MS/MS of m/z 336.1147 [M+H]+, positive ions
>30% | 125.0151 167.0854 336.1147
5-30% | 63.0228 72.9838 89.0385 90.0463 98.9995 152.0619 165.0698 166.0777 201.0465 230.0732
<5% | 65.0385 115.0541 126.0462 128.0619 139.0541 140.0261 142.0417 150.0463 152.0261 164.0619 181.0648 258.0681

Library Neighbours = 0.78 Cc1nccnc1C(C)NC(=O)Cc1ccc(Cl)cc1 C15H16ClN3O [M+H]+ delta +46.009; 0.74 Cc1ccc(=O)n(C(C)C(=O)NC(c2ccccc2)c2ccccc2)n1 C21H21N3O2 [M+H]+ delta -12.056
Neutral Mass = 335.1077
Formula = C21H18ClNO
Fragments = 230.0732 C14H13ClN+, 167.0854 C13H11+, 165.0698 C13H9+, 125.0151 C7H6Cl+, 89.0385 C7H5+
Diagnostic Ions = 125.0151 = chlorobenzyl
Groups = amide, benzene ring, aryl chloride
Smiles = O=C(NCc1ccccc1Cl)C(c1ccccc1)c1ccccc1
Instrument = Orbitrap ID-X, MSn scans merged into one pseudo-MS2
Collision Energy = NCE 20/30/40/60 merged
